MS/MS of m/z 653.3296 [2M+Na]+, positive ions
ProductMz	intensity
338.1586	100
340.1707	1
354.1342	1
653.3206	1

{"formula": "C16H21N5O2", "fragments": "338.1586 C16H21N5NaO2+", "rdbe": "9", "instrument": "Bruker timsTOF Pro 2", "collision_energy": "20 eV", "ccs": "254.1"}
